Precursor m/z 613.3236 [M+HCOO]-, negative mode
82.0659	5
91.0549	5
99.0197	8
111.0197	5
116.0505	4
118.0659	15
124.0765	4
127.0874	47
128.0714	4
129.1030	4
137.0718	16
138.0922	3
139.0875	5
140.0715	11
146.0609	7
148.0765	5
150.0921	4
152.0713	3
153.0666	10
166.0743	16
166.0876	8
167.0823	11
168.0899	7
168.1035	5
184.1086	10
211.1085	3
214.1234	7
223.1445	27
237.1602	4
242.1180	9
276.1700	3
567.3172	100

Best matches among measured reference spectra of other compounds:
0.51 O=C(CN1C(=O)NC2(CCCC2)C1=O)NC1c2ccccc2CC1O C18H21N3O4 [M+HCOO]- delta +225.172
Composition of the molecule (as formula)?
C31H44N4O6
Enter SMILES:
C(CCC(=O)C1CO1)CCC1NC(=O)C2CCCCN2C(=O)C(CC(C)C)NC(=O)C(Cc2ccccc2)NC1=O
MS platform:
Orbitrap ID-X
Collision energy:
NCE 15/20/60 merged
